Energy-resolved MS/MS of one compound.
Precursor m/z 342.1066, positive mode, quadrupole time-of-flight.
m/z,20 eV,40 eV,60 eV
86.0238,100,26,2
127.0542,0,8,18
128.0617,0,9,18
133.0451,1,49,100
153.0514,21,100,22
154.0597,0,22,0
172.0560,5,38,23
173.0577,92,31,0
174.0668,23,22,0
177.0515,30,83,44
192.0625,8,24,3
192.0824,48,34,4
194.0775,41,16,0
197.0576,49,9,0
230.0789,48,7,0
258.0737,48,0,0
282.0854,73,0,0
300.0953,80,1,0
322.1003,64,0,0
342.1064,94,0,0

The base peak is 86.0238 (C3H4NO2+) when the collision energy is low and 133.0451 (C9H6F+) when it is high.
adduct: [M+H]+
fragments: 322.1003 C15H14F2N3O3+; 300.0953 C13H13F3N3O2+; 282.0854 C13H11F3N3O+; 258.0737 C12H11F3NO2+; 230.0789 C11H11F3NO+; 197.0576 C11H8F3+; 194.0775 C11H10F2N+; 192.0824 C11H11FNO+
formula: C15H14F3N3O3
smiles: Cc1nc(C(=O)N2CC(O)CC2c2ccccc2C(F)(F)F)no1
name: 1-(5-methyl-1,2,4-oxadiazole-3-carbonyl)-5-[2-(trifluoromethyl)phenyl]pyrrolidin-3-ol
